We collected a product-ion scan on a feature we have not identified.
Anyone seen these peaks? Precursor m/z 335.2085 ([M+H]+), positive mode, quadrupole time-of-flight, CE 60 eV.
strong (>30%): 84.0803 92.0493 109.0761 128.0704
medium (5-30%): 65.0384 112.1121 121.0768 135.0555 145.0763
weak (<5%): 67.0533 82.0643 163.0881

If [M+H]+ is correct, the neutral compound is 335.2085 - 1.0073 = 334.2012 Da.
Formula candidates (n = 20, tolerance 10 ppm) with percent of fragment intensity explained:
C17H26N4O3 +2.2 ppm, 97%
C15H23FN8 -5.2 ppm, 85%
C11H27N8O2P +5.3 ppm, 89%
C10H23FN10O2 +6.8 ppm, 89%
C22H26N2O -9.8 ppm, 88%
Fragment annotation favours C17H26N4O3, with a +2.2 ppm error and RDBE of 7.
Taking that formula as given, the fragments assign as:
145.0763 C9H9N2+, loss of C8H18N2O3
128.0704 C6H10NO2+, loss of C11H17N3O
109.0761 C6H9N2+, loss of C11H18N2O3
92.0493 C6H6N+, loss of C11H21N3O3
84.0803 C5H10N+, loss of C12H17N3O3; tetrahydropyridinium (piperidine type)
The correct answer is 3-[(3-ethoxypiperidine-1-carbonyl)amino]-N-(5-methylpyridin-2-yl)propanamide, C17H26N4O3, SMILES CCOC1CCCN(C(=O)NCCC(=O)Nc2ccc(C)cn2)C1.
